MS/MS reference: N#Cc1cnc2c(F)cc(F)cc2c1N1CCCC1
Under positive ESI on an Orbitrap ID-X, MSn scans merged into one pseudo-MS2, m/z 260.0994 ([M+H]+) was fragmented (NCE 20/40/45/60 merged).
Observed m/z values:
S [>30%]: 260.099 / 218.053
M [5-30%]: 198.046 / 206.052 / 171.035 / 55.054
W [<5%]: 124.018 / 191.041 / 189.046 / 232.068 / 204.050 / 164.031
